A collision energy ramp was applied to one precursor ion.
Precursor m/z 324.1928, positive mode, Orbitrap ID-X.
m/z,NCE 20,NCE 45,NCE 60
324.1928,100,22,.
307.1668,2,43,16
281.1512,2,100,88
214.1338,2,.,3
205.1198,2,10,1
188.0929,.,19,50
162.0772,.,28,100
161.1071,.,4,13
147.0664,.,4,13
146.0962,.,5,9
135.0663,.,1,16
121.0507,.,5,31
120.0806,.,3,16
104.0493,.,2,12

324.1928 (C17H22N7+) dominates at low energy and 162.0772 (C7H8N5+) at high energy.
- Which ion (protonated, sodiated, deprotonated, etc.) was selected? [M+H]+
- Write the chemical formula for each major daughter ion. 307.1668 C17H19N6+, 281.1512 C15H17N6+, 205.1198 C9H13N6+, 188.0929 C9H10N5+, 162.0772 C7H8N5+, 161.1071 C10H13N2+, 147.0664 C7H7N4+, 135.0663 C6H7N4+
- From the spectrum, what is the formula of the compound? C17H21N7
- In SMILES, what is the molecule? c1(N2CCN(c3ccccc3)CC2)ncnc2c1cnn2CCN
